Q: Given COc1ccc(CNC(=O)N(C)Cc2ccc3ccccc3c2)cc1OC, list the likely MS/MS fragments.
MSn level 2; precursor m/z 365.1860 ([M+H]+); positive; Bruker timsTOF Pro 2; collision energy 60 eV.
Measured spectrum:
> 141.071 / 100 <C11H9+>
> 151.076 / 81 <C9H11O2+>
> 107.050 / 60 <C7H7O+>
> 135.045 / 18 <C8H7O2+>
> 115.055 / 14
> 91.055 / 13 <C7H7+>
> 90.047 / 11 <C7H6+>
> 106.042 / 10 <C7H6O+>
CCS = 189.5
